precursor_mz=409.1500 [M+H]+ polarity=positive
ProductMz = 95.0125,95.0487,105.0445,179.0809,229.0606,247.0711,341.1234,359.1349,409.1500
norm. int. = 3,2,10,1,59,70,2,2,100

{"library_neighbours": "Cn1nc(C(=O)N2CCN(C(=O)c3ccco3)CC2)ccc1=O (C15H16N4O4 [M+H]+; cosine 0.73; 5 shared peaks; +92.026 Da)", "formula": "C21H20N4O5", "precursor_ion": "C21H21N4O5+", "fragments": "229.0606 C12H9N2O3+; 105.0445 C6H5N2+", "smiles": "c1(=O)cc(OC)c(C(=O)N2CCN(C(=O)c3ccco3)CC2)nn1-c1ccccc1", "instrument": "Orbitrap ID-X", "collision_energy": "NCE 20"}
